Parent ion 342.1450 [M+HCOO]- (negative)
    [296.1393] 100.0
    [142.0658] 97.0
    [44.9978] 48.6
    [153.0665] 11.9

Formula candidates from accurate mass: C12H19F4N3O (+1.3 ppm), C10H16FN9O (+2.1 ppm), C17H19N3O2 (-3.1 ppm), C8H21FN7O2P (-3.5 ppm), C10H24N3O5P (+4.8 ppm); 11 CHNOPSFCl formulas within 5 ppm. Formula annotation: C17H19N3O2. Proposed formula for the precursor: C18H20N3O4-. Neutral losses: CH2O2 (formic acid from the adduct) to 296.1393. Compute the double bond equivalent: 10. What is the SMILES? O=C(NCC(=O)N1CCCC1)Nc1ccc2ccccc2c1. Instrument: Orbitrap ID-X. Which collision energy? merged NCE 15/20/60.
